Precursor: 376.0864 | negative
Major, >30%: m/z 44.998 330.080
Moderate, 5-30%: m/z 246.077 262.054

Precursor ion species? [M+HCOO]-. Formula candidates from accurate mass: C17H17NO4S (+1.1 ppm), C17H15ClFN3O (-1.7 ppm), C12H15ClF5N3 (+2.2 ppm), C9H21N3O6S2 (+3.1 ppm), C13H16F2N3O3P (-4.6 ppm); 31 CHNOPSFCl formulas within 5 ppm. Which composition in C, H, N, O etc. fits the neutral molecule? C17H17NO4S. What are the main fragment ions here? 330.080 C17H16NO4S-; 262.054 C13H12NO3S-; 246.077 C13H12NO4-. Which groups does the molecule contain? amide, alcohol, furan, thiophene. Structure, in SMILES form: Cc1cc(C(=O)NCC(O)(c2ccsc2)c2ccco2)c(C)o1. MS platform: Orbitrap ID-X. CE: NCE 15.
